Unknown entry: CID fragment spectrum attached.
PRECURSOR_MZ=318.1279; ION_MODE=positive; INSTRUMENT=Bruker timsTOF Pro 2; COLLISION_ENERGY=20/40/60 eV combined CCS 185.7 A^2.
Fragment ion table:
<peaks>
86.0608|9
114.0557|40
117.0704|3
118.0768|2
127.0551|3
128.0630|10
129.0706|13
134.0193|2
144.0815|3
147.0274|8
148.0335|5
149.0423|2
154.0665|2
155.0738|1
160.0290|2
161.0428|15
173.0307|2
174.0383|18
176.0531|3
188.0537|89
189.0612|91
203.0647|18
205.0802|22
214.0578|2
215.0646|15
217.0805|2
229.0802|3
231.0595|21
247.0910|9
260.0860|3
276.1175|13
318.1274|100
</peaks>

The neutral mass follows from [M+H]+ as 318.1279 - 1.0073 = 317.1206 Da.
10 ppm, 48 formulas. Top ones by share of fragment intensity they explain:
C10H18F3N3O5 +2.4 ppm, 93%
C16H19N3O2S +2.6 ppm, 99%
C13H17F2N3O4 +6.0 ppm, 98%
C9H16FN9OS +7.5 ppm, 90%
No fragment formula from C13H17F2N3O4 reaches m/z 173.0307, yet C16H19N3O2S explains it as C10H7NS+.
Highest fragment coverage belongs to C16H19N3O2S, which deviates by +2.6 ppm and has RDBE 9.
Candidate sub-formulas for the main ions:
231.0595 C12H11N2OS+, loss of C4H9NO
205.0802 C11H13N2S+, loss of C5H7NO2
189.0612 C11H11NS+, loss of C5H9N2O2
188.0537 C11H10NS+, loss of C5H10N2O2
114.0557 C5H8NO2+, loss of C11H12N2S
Observed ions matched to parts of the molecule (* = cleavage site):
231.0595 *C(=O)NCc1ccc(-c2scnc2C)cc1
205.0802 *NCc1ccc(-c2scnc2C)cc1
189.0612 *Cc1ccc(-c2scnc2C)cc1
188.0537 *Cc1ccc(-c2scnc2C)cc1
Match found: C16H19N3O2S / CC(=O)N(C)CC(=O)NCc1ccc(-c2scnc2C)cc1
